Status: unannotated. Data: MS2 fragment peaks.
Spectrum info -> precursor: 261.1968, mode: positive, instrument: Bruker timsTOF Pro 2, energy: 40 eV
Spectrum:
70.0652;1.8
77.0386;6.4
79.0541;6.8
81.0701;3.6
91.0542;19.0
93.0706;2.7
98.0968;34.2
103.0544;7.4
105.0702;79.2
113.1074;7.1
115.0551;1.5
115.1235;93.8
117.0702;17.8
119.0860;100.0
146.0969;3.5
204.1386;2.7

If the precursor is [M+H]+, then M = 261.1968 - 1.0073 = 260.1895 Da.
There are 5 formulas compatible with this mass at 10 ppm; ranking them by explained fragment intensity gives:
C16H24N2O +2.5 ppm, 100%
C9H21FN8 +8.5 ppm, 40%
C13H25FN2O2 -1.9 ppm, 36%
C14H29O2P -3.8 ppm, 1%
C15H29ClO -4.5 ppm, 0%
Fragment-based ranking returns C16H24N2O; error = +2.5 ppm, RDBE = 6.
MS2 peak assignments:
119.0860 C9H11+, loss of C7H14N2O
115.1235 C6H15N2+, loss of C10H10O
105.0702 C8H9+, loss of C8H16N2O
98.0968 C6H12N+, loss of C10H13NO
91.0542 C7H7+, loss of C9H18N2O; benzyl/tropylium
Spectrum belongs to 1-(3,5-dimethylpiperazin-1-yl)-3-(3-methylphenyl)propan-1-one (C16H24N2O); structure given as Cc1cccc(CCC(=O)N2CC(C)NC(C)C2)c1.
